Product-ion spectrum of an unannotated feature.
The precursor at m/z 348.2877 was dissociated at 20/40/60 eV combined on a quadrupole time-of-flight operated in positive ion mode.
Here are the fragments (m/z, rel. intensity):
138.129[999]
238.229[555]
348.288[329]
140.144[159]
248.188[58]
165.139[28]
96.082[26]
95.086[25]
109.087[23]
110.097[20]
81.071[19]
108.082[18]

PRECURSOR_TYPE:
[M+H]+
MolecularFormula:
C18H33N7
Resolved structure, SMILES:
CC(c1nnnn1C1CC1)N1CCC(C)(CN2CCN(C)CC2)CC1
